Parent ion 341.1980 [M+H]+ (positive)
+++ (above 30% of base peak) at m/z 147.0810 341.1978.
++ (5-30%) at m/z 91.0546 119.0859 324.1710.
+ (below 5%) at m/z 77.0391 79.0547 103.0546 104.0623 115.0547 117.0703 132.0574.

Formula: C19H24N4O2
Diagnostic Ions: 91.0546 = benzyl/tropylium
Groups: amide, benzene ring, piperidine, pyrazole
Smiles: CC(C)c1ccc(C(=O)N2CCCC(c3cc(C(N)=O)[nH]n3)C2)cc1
Instrument: Bruker timsTOF Pro 2
Collision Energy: stepped 20/40/60 eV
Ccs: 189.4
